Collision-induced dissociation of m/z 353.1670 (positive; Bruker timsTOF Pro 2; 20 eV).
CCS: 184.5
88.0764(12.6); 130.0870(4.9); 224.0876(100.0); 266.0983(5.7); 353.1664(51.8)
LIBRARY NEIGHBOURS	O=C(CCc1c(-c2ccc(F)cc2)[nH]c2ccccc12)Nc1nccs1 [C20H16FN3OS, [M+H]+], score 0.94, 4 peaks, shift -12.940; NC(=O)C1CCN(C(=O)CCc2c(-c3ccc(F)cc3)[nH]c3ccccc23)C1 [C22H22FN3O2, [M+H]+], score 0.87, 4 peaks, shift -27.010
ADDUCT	[M+H]+
CANDIDATE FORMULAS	C16H24F4N2S (+0.3 ppm), C14H21FN8S (+0.9 ppm), C10H24ClF3N6O2 (-1.2 ppm), C21H21FN2O2 (+2.9 ppm), C14H26FN2O5P (+9.6 ppm); 57 CHNOPSFCl formulas within 10 ppm
FORMULA	C21H21FN2O2
SMILES	O=C(CCc1c(-c2ccccc2)[nH]c2ccc(F)cc12)N1CC(CO)C1
